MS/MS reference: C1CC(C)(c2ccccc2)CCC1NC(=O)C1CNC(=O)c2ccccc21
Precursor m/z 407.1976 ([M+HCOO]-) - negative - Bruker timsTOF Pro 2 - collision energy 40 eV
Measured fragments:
intermediate (5–30 %) | 252.051
dominant (> 30 %) | 146.060 [C9H8NO-] / 146.067
CCS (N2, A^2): 204.2
